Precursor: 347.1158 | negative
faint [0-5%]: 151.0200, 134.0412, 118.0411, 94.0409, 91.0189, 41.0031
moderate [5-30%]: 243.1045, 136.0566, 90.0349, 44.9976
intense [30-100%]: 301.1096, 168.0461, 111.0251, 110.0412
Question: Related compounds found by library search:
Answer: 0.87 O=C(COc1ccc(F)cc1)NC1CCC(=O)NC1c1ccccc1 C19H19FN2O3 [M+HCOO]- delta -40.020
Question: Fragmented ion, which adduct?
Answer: [M+HCOO]-
Question: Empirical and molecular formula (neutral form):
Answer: C15H15FN4O2
Question: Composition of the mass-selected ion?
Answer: C16H16FN4O4-
Question: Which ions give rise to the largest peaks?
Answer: 301.1096 C15H14FN4O2-; 168.0461 C8H7FNO2-; 111.0251 C6H4FO-
Question: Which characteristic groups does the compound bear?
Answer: amide, benzene ring, aryl fluoride
Question: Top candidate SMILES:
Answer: c1cncc(N2CC(NC(=O)COc3ccc(F)cc3)C2)n1
Question: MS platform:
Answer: Orbitrap ID-X, MSn scans merged into one pseudo-MS2
Question: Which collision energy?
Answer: stepped or merged NCE 15/20/40/60
